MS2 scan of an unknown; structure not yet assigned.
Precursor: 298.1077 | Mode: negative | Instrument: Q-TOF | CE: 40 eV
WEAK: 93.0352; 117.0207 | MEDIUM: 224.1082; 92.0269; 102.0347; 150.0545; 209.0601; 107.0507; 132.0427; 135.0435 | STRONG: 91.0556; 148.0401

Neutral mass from [M-H]-: 298.1077 + 1.0073 = 299.1150 Da.
Mass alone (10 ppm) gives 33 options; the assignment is C17H17NO4, error -2.6 ppm, RDBE 10.
The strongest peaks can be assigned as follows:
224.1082 C15H14NO-, loss of C2H2O3
150.0545 C8H8NO2-, loss of C9H8O2
148.0401 C8H6NO2-, loss of C9H10O2
135.0435 C8H7O2-, loss of C9H9NO2
107.0507 C7H7O-, loss of C10H9NO3
102.0347 C7H4N-, loss of C10H12O4
93.0352 C6H5O-, loss of C11H11NO3
92.0269 C6H4O-, loss of C11H12NO3
91.0556 C7H7-, loss of C10H9NO4
Give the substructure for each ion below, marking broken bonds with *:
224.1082 *c1ccc(C(=O)NCCc2cccc(*)c2)cc1
150.0545 *NC(=O)c1ccc(OC)cc1
148.0401 *NC(=O)c1ccc(OC)cc1
107.0507 *c1ccc(OC)cc1
The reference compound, COc1ccc(C(=O)NCCc2cccc(C(=O)O)c2)cc1, has the formula C17H17NO4.
